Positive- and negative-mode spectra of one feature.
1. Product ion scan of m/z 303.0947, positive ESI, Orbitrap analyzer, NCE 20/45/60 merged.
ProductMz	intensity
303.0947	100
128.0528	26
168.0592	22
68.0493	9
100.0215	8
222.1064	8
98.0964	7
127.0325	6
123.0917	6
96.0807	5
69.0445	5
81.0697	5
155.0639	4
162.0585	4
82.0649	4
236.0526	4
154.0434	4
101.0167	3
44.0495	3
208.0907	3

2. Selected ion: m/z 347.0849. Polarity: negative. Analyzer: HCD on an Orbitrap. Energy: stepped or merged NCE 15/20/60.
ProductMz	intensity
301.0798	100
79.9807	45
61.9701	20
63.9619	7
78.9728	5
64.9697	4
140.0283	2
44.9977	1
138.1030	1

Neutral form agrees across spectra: 302.0874 from 303.0947 as [M+H]+, 302.0867 from 347.0849 as [M+HCOO]-.
1. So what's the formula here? C11H18N4O2S2
2. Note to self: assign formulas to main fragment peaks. from the [M+HCOO]- precursor, 301.0798 C11H17N4O2S2-; 79.9807 H2NO2S-; 78.9728 HNO2S-; 63.9619 O2S-; 61.9701 NOS-
3. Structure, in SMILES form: NS(=O)(=O)CC1CCCN(c2nc(C3CC3)ns2)C1
